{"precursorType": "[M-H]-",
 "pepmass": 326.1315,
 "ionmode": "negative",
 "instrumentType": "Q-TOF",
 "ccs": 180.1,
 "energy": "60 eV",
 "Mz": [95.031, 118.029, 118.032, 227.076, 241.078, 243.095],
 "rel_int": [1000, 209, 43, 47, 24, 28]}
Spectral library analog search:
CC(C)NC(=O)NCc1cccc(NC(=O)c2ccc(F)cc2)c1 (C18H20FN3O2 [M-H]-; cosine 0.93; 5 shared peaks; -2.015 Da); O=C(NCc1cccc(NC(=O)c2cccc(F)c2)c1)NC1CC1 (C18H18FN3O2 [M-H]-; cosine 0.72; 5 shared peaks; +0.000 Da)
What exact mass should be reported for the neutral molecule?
327.1383
Formula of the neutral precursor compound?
C18H18FN3O2
Suggested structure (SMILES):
O=C(NCc1cccc(NC(=O)c2ccc(F)cc2)c1)NC1CC1
Which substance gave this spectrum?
N-(3-{[(cyclopropylcarbamoyl)amino]methyl}phenyl)-4-fluorobenzamide
